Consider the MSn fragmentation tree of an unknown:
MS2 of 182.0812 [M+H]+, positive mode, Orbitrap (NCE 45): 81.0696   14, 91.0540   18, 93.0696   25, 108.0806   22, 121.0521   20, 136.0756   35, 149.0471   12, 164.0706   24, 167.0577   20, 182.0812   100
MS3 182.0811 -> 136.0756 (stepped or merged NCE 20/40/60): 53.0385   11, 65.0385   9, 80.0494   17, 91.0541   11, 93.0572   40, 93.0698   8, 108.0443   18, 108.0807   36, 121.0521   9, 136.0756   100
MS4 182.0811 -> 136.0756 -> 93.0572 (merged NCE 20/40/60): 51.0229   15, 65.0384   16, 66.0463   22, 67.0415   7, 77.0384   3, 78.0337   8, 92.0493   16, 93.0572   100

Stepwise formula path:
C9H12NO3+ -(CH2O2)-> C8H10NO+ -(C2H3O)-> C6H7N+
Formula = C9H11NO3
Smiles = O=c1[nH]c(C(C)C)ccc1C(=O)O
